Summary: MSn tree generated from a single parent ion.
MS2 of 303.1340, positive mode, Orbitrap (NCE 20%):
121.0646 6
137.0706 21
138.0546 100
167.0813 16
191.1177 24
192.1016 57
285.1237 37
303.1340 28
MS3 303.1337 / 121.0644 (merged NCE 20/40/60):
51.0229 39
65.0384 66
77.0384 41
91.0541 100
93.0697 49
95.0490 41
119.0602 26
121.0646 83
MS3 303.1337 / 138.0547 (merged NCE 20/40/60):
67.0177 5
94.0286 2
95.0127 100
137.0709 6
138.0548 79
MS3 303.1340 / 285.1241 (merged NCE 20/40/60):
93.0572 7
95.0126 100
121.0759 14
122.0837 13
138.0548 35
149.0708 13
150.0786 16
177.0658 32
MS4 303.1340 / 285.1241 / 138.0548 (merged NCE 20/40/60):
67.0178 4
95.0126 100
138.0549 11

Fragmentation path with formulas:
C16H19N2O4+, minus C8H10N2O3 gives C8H9O+
C16H19N2O4+, minus C9H11NO2 gives C7H8NO2+
C16H19N2O4+, minus H2O gives C16H17N2O3+, minus C9H9NO gives C7H8NO2+
ADDUCT	[M+H]+
FORMULA	C16H18N2O4
SMILES	Cc1ccc(OCC(=O)NCCNC(=O)c2ccco2)cc1
